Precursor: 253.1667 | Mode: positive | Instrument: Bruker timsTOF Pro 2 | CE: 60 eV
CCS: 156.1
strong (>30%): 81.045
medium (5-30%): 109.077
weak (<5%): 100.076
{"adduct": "[M+H]+", "neutral_mass": "252.1586", "formula": "C12H20N4O2", "smiles": "CCn1nccc1CN1CC(OC)CC1C(N)=O"}
